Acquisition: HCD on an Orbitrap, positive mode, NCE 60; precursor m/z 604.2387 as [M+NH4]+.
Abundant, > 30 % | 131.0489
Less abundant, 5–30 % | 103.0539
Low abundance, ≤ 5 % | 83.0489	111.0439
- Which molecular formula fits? C30H34O12
- What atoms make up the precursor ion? C30H38NO12+
- To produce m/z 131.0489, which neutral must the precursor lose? C21H31NO11
- Likely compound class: Phenylpropanoids and polyketides > Cinnamic acids and derivatives > Cinnamic acid esters
- Inferred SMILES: OC1C(OCC2OC(OC(=O)C=Cc3ccccc3)C(O)C(O)C2O)OC(C)C(O)C1OC(=O)C=Cc1ccccc1
